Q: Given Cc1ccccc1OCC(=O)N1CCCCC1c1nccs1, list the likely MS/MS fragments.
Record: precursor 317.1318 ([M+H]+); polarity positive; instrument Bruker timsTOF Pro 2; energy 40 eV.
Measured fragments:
+++, 30-100%: m/z 91.054 [C7H7+], 121.065 [C8H9O+]
++, 5-30%: m/z 70.065 [C4H8N+], 84.081 [C5H10N+], 86.006 [C3H4NS+], 93.070 [C7H9+], 98.006 [C4H4NS+], 112.022 [C5H6NS+], 124.022 [C6H6NS+], 138.038 [C7H8NS+], 152.054 [C8H10NS+], 204.140 [C13H18NO+]
CCS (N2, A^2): 167.5
